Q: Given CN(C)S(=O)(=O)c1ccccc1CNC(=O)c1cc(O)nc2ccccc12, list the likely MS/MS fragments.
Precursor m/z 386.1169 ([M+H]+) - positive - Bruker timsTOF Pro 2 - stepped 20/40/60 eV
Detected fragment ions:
# Mass|RelativeIntensity|label
89.0393|73|C7H5+
91.0547|134|C7H7+
116.0502|999|C8H6N+
132.0813|47|
144.0450|445|C9H6NO+
172.0400|832|C10H6NO2+
341.0597|479|C17H13N2O4S+
386.1177|241|C19H20N3O4S+
Ion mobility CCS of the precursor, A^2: 187.0
